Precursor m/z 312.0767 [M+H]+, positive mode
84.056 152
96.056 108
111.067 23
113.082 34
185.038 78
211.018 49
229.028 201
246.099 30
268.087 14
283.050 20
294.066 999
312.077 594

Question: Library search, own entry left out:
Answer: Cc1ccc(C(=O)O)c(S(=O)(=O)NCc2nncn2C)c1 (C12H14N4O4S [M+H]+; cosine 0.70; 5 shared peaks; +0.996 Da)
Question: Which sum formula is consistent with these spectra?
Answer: C11H13N5O4S
Question: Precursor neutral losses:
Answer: H2O (water) to 294.066
Question: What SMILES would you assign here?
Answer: Cc1ncc(S(=O)(=O)NCc2nncn2C)cc1C(=O)O
Question: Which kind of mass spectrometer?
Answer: Orbitrap ID-X
Question: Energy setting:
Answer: NCE 20%
